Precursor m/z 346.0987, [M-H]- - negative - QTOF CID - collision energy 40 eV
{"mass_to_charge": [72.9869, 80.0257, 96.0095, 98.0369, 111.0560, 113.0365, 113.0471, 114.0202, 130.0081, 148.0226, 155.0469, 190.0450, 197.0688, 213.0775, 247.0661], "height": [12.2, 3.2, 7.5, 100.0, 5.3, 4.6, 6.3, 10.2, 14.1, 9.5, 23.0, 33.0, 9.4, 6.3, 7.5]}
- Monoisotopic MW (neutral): 347.1052
- m/z 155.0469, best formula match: C6H7N2O3-
- Give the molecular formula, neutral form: C15H17N5O3S
- What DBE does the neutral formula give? 10
- Compound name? N-{[(5-benzyl-1,3,4-thiadiazol-2-yl)carbamoyl]methyl}-2-acetamidoacetamide
- Connectivity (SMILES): CC(=O)NCC(=O)NCC(=O)Nc1nnc(Cc2ccccc2)s1
